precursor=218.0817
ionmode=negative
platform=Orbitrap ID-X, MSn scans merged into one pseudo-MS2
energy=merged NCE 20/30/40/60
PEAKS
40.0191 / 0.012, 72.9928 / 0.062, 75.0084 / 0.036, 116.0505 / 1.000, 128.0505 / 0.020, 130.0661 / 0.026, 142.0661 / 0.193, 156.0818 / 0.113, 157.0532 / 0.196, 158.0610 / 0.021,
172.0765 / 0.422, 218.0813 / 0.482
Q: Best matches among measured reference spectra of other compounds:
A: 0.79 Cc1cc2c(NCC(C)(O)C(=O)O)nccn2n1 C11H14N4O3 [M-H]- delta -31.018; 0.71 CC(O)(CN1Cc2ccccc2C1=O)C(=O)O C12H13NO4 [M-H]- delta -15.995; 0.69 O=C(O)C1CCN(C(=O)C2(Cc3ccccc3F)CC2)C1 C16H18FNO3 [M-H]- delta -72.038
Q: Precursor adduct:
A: [M-H]-
Q: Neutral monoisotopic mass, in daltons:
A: 219.0895
Q: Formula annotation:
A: C12H13NO3
Q: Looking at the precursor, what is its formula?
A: C12H12NO3-
Q: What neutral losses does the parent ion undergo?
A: CH2O2 (formic acid (or H2O + CO)) to 172.0765
Q: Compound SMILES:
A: CC(c1c[nH]c2ccccc12)C(O)C(=O)O
